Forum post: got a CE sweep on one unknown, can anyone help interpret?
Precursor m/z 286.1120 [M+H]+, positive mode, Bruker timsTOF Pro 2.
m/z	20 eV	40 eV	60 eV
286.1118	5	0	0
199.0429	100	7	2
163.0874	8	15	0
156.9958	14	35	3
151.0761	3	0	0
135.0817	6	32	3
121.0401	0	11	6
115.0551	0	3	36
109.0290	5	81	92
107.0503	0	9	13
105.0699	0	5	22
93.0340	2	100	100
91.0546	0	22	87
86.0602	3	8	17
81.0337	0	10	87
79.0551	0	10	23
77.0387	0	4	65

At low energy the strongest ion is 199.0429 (C9H11O3S+), but at high energy 93.0340 (C6H5O+) outgrows it.
Question: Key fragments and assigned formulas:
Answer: 199.0429 C9H11O3S+; 156.9958 C6H5O3S+; 135.0817 C9H11O+; 115.0551 C9H7+; 107.0503 C7H7O+; 105.0699 C8H9+; 93.0340 C6H5O+; 91.0546 C7H7+
Question: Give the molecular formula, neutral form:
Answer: C13H19NO4S
Question: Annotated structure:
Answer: CCCOc1ccc(S(=O)(=O)N2CCOCC2)cc1
Question: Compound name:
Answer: 4-(4-propoxybenzenesulfonyl)morpholine
